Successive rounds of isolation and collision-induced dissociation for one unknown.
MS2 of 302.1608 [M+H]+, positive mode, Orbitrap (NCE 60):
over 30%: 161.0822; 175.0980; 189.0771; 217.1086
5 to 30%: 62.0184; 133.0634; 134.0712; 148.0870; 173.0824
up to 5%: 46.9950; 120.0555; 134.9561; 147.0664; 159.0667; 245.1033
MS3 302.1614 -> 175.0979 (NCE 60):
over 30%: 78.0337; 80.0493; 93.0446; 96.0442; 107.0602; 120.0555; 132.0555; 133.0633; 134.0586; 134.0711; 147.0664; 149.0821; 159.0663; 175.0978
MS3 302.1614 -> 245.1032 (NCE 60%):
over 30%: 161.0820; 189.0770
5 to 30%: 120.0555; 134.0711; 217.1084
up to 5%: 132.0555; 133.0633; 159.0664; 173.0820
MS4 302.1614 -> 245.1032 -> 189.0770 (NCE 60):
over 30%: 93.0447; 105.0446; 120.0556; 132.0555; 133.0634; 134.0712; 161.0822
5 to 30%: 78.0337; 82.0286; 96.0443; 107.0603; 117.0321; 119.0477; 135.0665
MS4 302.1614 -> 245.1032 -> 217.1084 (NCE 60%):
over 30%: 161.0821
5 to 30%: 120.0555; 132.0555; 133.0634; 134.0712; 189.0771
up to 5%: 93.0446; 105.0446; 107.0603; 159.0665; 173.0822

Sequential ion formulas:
C15H20N5O2+ -(C6H9NO2)-> C9H11N4+
C15H20N5O2+ -(C3H7N)-> C12H13N4O2+ -(C3H4O)-> C9H9N4O+
C15H20N5O2+ -(C3H7N)-> C12H13N4O2+ -(CO)-> C11H13N4O+
formula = C15H19N5O2
smiles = Cn1c(N2CCOC(C(=O)NC3CC3)C2)nc2cccnc21
